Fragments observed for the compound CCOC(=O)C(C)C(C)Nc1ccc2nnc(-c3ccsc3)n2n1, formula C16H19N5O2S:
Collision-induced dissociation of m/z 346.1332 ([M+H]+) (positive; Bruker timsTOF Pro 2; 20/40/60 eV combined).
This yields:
ions <- data.frame(mz_array = c(110.006, 125.017, 203.039, 218.050, 244.030, 244.066, 318.103, 346.134),
  intensity_array = c(2, 3, 23, 7, 15, 26, 19, 100))
